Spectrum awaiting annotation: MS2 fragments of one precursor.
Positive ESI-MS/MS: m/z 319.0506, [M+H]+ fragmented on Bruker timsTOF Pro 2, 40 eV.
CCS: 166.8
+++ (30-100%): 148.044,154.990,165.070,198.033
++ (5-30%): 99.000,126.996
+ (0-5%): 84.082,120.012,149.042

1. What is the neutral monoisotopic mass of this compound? 318.0441
2. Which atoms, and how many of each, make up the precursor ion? C12H16ClN2O4S+
3. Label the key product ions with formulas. 198.033 C9H9ClNO2+; 165.070 C5H13N2O2S+; 148.044 C5H10NO2S+; 99.000 C5H4Cl+
4. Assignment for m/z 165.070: C5H13N2O2S+
5. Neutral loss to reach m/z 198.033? C3H7NO2S
6. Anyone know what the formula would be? C12H15ClN2O4S
7. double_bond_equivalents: 6
8. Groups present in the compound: amide, phenol, sulfonamide, benzene ring, aryl chloride
9. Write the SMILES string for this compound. O=C(NCCN1CCCS1(=O)=O)c1cc(Cl)ccc1O
